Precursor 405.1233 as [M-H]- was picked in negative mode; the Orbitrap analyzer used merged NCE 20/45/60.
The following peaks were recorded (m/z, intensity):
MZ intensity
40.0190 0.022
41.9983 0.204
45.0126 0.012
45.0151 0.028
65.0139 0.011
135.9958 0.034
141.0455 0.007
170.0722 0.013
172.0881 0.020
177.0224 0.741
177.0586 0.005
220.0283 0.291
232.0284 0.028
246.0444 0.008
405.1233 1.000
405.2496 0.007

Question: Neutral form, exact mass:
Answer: 406.1309
Question: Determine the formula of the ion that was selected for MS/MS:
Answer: C21H18ClN6O-
Question: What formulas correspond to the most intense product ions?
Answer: 220.0283 C10H7ClN3O-, 177.0224 C9H6ClN2-, 41.9983 CNO-
Question: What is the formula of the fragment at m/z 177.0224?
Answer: C9H6ClN2-
Question: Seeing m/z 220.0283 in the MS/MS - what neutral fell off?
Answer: C11H11N3
Question: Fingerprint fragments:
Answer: 41.9983 = cyanate
Question: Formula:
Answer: C21H19ClN6O
Question: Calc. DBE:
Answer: 15
Question: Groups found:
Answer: amide; benzene ring; pyridine; piperidine; pyrazole; aryl chloride
Question: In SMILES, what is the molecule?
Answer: O=C(c1cc(-c2ccc(Cl)cc2)n[nH]1)N1CCCC(c2nnc3ccccn23)C1
